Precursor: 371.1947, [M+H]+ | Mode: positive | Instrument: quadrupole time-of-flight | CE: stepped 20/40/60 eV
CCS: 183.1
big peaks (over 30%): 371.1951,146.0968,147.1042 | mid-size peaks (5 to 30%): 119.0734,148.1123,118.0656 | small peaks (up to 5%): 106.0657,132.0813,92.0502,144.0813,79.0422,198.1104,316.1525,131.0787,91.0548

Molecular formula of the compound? C19H25F3N2O2. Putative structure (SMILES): CC(O)(C1CCN(C(=O)C2(c3cccnc3)CCCC2)CC1)C(F)(F)F. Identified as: 1,1,1-trifluoro-2-{1-[1-(pyridin-3-yl)cyclopentanecarbonyl]piperidin-4-yl}propan-2-ol.
